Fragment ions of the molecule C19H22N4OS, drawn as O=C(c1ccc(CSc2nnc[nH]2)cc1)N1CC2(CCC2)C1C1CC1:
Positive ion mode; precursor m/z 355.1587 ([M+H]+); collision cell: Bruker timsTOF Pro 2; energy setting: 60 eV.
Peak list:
S (over 30%): 77.039 [C6H5+] 90.047 [C7H6+] 106.066 [C7H8N+] 118.042 121.011 [C7H5S+] 149.006 [C8H5OS+]. M (5 to 30%): 79.055 [C6H7+] 89.039 [C7H5+] 93.070 [C7H9+] 105.034 [C7H5O+] 130.053 131.061 157.064 [C11H9O+].
Ion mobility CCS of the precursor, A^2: 193.6
